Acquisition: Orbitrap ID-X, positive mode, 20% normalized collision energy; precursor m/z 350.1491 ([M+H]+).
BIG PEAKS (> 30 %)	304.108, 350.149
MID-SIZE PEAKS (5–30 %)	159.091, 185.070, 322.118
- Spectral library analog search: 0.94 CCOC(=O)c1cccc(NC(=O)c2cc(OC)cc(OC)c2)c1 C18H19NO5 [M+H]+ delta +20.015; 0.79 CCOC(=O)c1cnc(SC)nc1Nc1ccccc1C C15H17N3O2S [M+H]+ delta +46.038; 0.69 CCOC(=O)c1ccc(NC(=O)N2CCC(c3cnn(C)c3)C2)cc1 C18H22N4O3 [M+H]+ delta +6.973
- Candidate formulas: C10H25F2N5O2S2 (+0.1 ppm), C20H19N3O3 (-2.3 ppm), C15H22F3N3OS (-5.0 ppm); 32 CHNOPSFCl formulas within 5 ppm
- Candidate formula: C20H19N3O3
- Product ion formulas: 322.118 C18H16N3O3+; 304.108 C18H14N3O2+; 185.070 C11H9N2O+; 159.091 C10H11N2+
- Neutral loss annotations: C2H4 (ethylene) to 322.118, C2H6O (ethanol) to 304.108
- RDB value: 13
- Anyone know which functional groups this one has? ester, amide, benzene ring, pyrazole
- Name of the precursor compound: ETHYL 3-(3-METHYL-1-PHENYL-1H-PYRAZOLE-5-AMIDO)BENZOATE
- SMILES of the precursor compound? c1c(C)nn(-c2ccccc2)c1C(=O)Nc1cccc(C(=O)OCC)c1
